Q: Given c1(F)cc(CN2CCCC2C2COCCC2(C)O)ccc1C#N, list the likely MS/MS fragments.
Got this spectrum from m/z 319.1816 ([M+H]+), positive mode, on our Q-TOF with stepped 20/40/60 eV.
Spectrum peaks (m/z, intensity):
> x: 134.041; int: 1000
> x: 203.099; int: 929
> x: 319.182; int: 646
> x: 107.030; int: 131
> x: 301.172; int: 39
> x: 81.070; int: 28
> x: 163.067; int: 26
> x: 79.055; int: 25
Ion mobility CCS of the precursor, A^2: 175.8
